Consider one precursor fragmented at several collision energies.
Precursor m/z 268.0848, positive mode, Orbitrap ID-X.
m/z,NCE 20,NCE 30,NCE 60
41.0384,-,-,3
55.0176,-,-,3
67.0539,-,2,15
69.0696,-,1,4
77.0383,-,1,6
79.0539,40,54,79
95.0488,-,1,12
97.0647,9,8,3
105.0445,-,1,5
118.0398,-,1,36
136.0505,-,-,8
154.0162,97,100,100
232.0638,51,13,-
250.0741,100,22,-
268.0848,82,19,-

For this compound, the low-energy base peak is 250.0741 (C12H13ClN3O+) and the high-energy base peak is 154.0162 (C6H5ClN3+).
Question: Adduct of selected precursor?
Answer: [M+H]+
Question: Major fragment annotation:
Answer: 250.0741 C12H13ClN3O+, 232.0638 C12H11ClN3+, 154.0162 C6H5ClN3+, 118.0398 C6H4N3+, 95.0488 C6H7O+, 79.0539 C6H7+, 67.0539 C5H7+
Question: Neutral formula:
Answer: C12H14ClN3O2
Question: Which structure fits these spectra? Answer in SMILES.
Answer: OCC1CC(n2ccc3c(Cl)ncnc32)CC1O
